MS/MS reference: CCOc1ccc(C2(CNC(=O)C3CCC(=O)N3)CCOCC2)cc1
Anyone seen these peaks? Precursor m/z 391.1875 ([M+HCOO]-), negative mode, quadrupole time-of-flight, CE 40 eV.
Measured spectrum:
W (below 5%): 317.1494 [C17H21N2O4-], 289.1565 [C16H21N2O3-], 141.0664 [C6H9N2O2-] | M (5-30%): 175.1134 [C12H15O-], 139.0512 [C6H7N2O2-], 127.0516 [C5H7N2O2-] | S (above 30% of base peak): 345.1821 [C19H25N2O4-], 176.0847 [C11H12O2-]
